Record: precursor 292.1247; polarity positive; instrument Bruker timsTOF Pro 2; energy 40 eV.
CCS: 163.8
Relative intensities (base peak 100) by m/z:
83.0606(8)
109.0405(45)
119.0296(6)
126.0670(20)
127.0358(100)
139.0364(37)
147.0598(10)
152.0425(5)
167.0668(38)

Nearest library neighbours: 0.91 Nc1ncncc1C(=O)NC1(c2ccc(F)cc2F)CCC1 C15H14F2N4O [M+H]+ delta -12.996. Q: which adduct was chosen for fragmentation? [M+H]+. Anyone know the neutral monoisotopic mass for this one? 291.1183. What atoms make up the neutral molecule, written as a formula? C15H15F2N3O. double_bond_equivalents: 9. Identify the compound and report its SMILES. Cn1cc(C(=O)NC2(c3ccc(F)cc3F)CCC2)cn1. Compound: N-[1-(2,4-difluorophenyl)cyclobutyl]-1-methyl-1H-pyrazole-4-carboxamide.
